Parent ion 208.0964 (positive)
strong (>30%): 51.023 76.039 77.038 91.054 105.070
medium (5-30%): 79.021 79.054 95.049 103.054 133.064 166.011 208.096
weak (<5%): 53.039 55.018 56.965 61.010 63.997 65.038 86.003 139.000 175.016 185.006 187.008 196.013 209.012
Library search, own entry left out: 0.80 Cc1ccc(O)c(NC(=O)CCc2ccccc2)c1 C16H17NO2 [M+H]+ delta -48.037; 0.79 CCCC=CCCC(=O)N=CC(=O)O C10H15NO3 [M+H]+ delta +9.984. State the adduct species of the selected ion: [M+H]+. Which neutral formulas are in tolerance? C9H15F2NS (-1.0 ppm), C11H13NO3 (-2.0 ppm), C6H14ClN5O (+2.1 ppm); 4 CHNOPSFCl formulas within 5 ppm. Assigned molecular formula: C11H13NO3. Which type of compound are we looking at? Organic acids and derivatives / Carboxylic acids and derivatives. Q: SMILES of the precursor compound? O=C(O)CNC(=O)CCc1ccccc1. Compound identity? Phenylpropionylglycine. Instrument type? Orbitrap ID-X, MSn scans merged into one pseudo-MS2. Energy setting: NCE 15/20/40/60 merged.
